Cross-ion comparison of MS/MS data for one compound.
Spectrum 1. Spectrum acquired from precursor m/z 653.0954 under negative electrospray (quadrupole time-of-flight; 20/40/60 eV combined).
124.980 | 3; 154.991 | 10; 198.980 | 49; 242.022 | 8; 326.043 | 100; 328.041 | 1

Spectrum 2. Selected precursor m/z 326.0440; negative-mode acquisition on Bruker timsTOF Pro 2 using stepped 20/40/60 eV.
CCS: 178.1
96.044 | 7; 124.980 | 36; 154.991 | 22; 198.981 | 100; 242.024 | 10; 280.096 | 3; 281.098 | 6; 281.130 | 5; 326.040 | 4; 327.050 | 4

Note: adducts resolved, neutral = 327.0513 from 653.0954 as [2M-H]-; 327.0513 from 326.0440 as [M-H]-.
1. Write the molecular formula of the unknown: C14H14ClNO6
2. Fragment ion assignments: from the [2M-H]- precursor, 326.043 C14H13ClNO6-, 242.022 C10H9ClNO4-, 154.991 C7H4ClO2-
3. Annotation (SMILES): O=C(O)CC1CN(C(=O)c2cc(Cl)c3c(c2)OCO3)CCO1
